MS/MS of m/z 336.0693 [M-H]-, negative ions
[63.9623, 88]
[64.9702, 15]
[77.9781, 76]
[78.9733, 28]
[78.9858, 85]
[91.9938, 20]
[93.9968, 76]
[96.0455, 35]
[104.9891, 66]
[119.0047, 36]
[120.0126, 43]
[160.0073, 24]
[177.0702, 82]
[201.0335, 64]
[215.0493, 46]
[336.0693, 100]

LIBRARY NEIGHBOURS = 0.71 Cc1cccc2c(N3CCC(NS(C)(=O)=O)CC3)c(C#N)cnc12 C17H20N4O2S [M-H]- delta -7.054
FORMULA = C11H19N3O5S2
FRAGMENTS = 177.0702 C6H13N2O2S-, 78.9858 CH3O2S-, 63.9623 O2S-
SMILES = Cc1cc(CS(=O)(=O)N2CCN(S(C)(=O)=O)C(C)C2)on1
INSTRUMENT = Orbitrap ID-X, MSn scans merged into one pseudo-MS2
COLLISION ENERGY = merged NCE 20/30/40/60
